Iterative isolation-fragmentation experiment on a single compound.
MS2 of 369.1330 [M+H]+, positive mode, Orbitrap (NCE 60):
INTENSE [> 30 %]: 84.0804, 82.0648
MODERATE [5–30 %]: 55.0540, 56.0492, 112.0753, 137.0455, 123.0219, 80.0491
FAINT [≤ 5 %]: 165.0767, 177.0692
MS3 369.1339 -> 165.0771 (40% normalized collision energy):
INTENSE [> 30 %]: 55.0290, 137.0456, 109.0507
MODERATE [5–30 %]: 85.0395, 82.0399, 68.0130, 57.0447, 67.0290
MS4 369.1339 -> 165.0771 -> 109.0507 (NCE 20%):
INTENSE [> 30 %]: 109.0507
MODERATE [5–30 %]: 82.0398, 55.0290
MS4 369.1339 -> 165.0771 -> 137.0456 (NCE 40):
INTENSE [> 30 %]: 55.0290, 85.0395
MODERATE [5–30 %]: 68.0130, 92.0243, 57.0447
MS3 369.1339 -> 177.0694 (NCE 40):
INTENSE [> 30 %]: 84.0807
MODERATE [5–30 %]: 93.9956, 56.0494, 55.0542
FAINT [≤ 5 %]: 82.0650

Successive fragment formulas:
C14H21N6O4S+ -(C7H12N2O3S)-> C7H9N4O+ -(C3H4O)-> C4H5N4+
C14H21N6O4S+ -(C7H12N2O3S)-> C7H9N4O+ -(C2H4)-> C5H5N4O+
C14H21N6O4S+ -(C8H8N4O2)-> C6H13N2O2S+
{"formula": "C14H20N6O4S", "smiles": "CCOc1cnc(-c2noc(C3CCN(S(=O)(=O)NC)CC3)n2)cn1"}
